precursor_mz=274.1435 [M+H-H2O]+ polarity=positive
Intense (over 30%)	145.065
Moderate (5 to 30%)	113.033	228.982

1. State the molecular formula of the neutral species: C16H21NO4
2. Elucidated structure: O=C(O)C(CNC(=O)C1CCCOC1)Cc1ccccc1
3. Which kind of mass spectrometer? Bruker timsTOF Pro 2
4. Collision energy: stepped 20/40/60 eV
